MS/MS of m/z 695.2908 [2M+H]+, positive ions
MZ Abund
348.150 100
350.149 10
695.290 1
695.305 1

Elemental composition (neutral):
C16H21N5O2S
Calculated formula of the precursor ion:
C32H43N10O4S2+
Instrument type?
Bruker timsTOF Pro 2
CE:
20 eV
Collision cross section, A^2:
235.3
